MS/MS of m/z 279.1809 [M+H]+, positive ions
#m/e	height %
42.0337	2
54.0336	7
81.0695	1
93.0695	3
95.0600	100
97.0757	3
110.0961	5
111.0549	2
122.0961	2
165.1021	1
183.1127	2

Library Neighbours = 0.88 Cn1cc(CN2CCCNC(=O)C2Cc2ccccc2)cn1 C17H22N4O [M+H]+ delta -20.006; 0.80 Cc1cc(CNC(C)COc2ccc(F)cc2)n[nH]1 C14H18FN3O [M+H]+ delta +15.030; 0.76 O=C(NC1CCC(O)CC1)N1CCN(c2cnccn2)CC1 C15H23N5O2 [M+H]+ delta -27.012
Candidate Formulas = C14H30OS2 (-0.7 ppm), C9H23ClN8 (+0.7 ppm), C14H22N4O2 (-2.3 ppm); 4 CHNOPSFCl formulas within 5 ppm
Formula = C14H22N4O2
Name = 2-[(1-methyl-1H-imidazol-2-yl)methoxy]-N-{octahydrocyclopenta[b]pyrrol-3a-yl}acetamide
Smiles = C12(NC(=O)COCc3nccn3C)CCCC1NCC2
Instrument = Orbitrap ID-X
Collision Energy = 60% (normalized)
